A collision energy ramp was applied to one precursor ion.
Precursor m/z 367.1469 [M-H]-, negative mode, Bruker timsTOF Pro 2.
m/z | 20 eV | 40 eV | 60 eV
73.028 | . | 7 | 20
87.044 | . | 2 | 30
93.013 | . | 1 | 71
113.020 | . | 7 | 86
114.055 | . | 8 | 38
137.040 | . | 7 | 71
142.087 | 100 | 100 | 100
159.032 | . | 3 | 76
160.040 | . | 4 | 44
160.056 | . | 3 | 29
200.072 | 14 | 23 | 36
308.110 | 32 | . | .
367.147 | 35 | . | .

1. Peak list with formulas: 308.110 C16H16F2NO3-, 160.056 C10H7FN-, 142.087 C7H12NO2-, 114.055 C5H8NO2-, 113.020 C6H3F2-, 93.013 C6H2F-, 87.044 C4H7O2-, 73.028 C3H5O2-
2. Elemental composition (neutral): C18H22F2N2O4
3. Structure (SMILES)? CC(=O)NC(CC(=O)N(CC(C)C(=O)O)C1CC1)c1c(F)cccc1F
